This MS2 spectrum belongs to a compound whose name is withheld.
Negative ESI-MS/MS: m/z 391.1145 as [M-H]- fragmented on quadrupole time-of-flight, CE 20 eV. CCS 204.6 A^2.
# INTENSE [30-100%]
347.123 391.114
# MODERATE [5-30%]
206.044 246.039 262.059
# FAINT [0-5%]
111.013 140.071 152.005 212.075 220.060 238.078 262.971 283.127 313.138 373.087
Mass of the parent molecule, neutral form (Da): 392.1206. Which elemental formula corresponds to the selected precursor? C19H20FN2O4S-. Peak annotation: 347.123 C18H20FN2O2S-; 246.039 C13H9FNOS-; 238.078 C11H14N2O2S-; 206.044 C11H9FNS-. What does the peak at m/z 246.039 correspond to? C13H9FNOS-. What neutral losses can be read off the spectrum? CO2 (carbon dioxide) to 347.123. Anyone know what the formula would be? C19H21FN2O4S. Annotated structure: Cc1nc(Cc2ccc(F)cc2)sc1C(=O)N(CC(=O)O)C1CCOCC1.
